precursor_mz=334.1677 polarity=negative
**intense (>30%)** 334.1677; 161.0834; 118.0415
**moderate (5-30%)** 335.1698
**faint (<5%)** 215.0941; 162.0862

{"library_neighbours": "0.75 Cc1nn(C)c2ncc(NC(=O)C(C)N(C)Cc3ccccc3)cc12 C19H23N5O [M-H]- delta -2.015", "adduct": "[M-H]-", "neutral_mass": "335.1746", "formula": "C19H21N5O", "fragments": "215.0941 C11H11N4O-, 161.0834 C8H9N4-, 118.0415 C6H4N3-", "smiles": "N#Cc1cccnc1NCCNC(=O)C1CCN1Cc1ccccc1", "instrument": "Bruker timsTOF Pro 2", "collision_energy": "20/40/60 eV combined", "ccs": "180.6"}
